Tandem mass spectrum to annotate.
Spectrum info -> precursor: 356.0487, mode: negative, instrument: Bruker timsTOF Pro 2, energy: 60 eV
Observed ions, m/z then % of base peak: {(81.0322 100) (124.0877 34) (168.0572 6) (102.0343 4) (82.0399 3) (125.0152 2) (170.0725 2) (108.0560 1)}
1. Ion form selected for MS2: [M-H]-
2. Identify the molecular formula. C14H16ClN3O4S
3. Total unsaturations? 8
4. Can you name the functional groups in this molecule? carboxylic acid; sulfonamide; benzene ring; pyrazole; aryl chloride
5. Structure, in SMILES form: Cc1c(Cl)cc(S(=O)(=O)Nc2ccn(C(C)C)n2)cc1C(=O)O
